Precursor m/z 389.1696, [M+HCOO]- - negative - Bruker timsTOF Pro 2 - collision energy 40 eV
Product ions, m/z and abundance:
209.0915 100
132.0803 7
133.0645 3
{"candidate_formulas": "C17H23F3N2O2 (+0.7 ppm), C20H25FN2S (-2.5 ppm), C16H29N2O2PS (+7.7 ppm), C14H27F3N2O2S (-9.1 ppm); 49 CHNOPSFCl formulas within 10 ppm", "formula": "C17H23F3N2O2", "smiles": "O=C(NC(CO)Cc1ccccc1)NC1CCCC(C(F)(F)F)C1"}
